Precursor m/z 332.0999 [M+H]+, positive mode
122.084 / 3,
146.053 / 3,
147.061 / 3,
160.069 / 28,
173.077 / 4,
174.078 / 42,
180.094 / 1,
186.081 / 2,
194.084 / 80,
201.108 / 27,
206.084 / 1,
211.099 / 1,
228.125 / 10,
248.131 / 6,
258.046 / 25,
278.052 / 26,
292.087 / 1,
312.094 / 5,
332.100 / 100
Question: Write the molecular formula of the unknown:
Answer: C12H15F2N5O2S
Question: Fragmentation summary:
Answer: 312.094 C12H15FN5O2S+; 278.052 C8H10F2N5O2S+; 258.046 C8H9FN5O2S+
Question: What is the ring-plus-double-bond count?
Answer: 7
Question: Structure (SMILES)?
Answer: Cn1cc(NS(=O)(=O)c2cnn(C3CCC3)c2)c(C(F)F)n1
Question: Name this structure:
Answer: 1-cyclobutyl-N-[3-(difluoromethyl)-1-methyl-1H-pyrazol-4-yl]-1H-pyrazole-4-sulfonamide
Question: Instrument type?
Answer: Bruker timsTOF Pro 2
Question: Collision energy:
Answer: 20 eV
Question: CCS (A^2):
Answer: 170.9
